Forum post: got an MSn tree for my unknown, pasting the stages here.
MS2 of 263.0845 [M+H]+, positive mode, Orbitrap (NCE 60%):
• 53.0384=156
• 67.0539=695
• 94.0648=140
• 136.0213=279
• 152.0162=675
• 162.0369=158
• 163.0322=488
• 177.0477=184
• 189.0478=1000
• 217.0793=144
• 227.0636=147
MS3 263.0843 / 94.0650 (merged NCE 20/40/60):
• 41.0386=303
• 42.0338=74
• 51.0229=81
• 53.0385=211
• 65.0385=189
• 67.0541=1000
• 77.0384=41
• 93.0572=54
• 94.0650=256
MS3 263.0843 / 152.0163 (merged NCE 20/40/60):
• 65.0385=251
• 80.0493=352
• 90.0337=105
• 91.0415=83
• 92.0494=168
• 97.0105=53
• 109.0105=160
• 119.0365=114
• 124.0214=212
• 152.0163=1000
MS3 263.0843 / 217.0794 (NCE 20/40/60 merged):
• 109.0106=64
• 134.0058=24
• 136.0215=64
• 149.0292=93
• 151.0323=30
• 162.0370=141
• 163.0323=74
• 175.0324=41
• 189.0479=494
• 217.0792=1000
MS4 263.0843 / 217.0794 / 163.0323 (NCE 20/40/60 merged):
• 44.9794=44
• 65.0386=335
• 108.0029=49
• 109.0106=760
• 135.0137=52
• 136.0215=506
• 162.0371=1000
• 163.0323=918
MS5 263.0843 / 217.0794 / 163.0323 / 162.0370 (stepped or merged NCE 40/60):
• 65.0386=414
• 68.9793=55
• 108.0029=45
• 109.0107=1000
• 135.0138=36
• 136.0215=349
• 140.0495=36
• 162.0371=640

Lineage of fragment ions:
C13H15N2O2S+, minus C7H7NO2S gives C6H8N+
C13H15N2O2S+, minus CH2O2 gives C12H13N2S+, minus C4H6 gives C8H7N2S+
Identify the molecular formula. C13H14N2O2S. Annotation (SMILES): O=C(O)C1CCCN(c2nc3ccccc3s2)C1.
